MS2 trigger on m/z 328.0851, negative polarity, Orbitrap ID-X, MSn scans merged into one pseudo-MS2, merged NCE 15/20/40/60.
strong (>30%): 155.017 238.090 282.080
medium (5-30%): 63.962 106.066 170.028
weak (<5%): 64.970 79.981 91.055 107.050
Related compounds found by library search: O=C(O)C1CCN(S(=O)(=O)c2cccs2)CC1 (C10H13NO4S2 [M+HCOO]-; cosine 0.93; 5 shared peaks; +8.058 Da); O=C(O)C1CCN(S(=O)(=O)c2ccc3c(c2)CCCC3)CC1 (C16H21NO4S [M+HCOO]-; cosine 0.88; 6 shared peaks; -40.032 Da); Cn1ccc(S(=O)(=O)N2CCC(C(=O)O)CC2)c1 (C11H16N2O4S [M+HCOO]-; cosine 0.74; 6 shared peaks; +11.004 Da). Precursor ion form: [M+HCOO]-. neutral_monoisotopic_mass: 283.0878. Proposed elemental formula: C13H17NO4S. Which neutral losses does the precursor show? CH2O2 (formic acid from the adduct) to 282.080. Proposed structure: Cc1ccc(S(=O)(=O)N2CCCC(C(=O)O)C2)cc1.
